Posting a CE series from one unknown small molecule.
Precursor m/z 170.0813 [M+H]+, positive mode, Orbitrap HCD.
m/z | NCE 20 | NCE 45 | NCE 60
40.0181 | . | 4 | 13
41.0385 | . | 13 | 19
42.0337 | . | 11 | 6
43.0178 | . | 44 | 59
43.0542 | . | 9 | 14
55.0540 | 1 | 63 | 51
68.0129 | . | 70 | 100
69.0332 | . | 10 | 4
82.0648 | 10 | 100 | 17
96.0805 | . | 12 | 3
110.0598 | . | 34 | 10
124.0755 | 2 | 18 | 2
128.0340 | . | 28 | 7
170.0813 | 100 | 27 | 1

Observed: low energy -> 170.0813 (C8H12NO3+) base peak; high energy -> 68.0129 (C3H2NO+) base peak.
{"fragments": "128.0340 C5H6NO3+, 124.0755 C7H10NO+, 110.0598 C6H8NO+, 96.0805 C6H10N+, 82.0648 C5H8N+, 68.0129 C3H2NO+, 43.0542 C3H7+, 41.0385 C3H5+", "formula": "C8H11NO3", "smiles": "Cc1oc(C(C)C)nc1C(=O)O"}
